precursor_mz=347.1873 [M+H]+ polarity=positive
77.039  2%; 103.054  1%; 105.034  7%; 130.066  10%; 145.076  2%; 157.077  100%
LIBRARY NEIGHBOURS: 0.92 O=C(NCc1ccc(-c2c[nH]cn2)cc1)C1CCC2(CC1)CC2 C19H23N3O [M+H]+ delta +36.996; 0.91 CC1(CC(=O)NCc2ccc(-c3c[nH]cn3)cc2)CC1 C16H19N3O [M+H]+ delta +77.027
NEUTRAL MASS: 346.1794
FORMULA: C21H22N4O
FRAGMENTS: 157.077 C10H9N2+; 130.066 C9H8N+; 105.034 C7H5O+
SMILES: C1CN(C(=O)c2ccccc2)CCN1Cc1ccc(-n2ccnc2)cc1
INSTRUMENT: Bruker timsTOF Pro 2
COLLISION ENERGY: 40 eV
CCS: 194.8
